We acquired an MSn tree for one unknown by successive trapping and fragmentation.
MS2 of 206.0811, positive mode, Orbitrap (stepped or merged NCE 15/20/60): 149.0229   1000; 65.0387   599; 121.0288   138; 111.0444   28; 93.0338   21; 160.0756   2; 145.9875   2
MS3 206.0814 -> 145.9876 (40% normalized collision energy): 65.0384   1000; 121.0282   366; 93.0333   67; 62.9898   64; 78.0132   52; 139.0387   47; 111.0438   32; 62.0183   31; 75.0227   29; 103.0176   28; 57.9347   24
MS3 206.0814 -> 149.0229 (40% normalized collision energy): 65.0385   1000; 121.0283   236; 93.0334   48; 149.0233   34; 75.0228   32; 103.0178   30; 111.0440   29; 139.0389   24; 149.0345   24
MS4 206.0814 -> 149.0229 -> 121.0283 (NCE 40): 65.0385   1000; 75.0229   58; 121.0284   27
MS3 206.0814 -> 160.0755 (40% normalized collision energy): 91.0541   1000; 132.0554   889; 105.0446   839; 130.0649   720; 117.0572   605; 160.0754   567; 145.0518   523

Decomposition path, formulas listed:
C11H12NO3+ -(C3H7N)-> C8H5O3+ -(CO)-> C7H5O2+
C11H12NO3+ -(CH2O2)-> C10H10NO+
Question: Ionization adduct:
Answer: [M+H]+
Question: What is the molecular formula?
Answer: C11H11NO3
Question: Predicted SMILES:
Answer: O=C(O)c1cccc(C(=O)NC2CC2)c1
Question: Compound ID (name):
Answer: 3-(cyclopropylcarbamoyl)benzoic acid
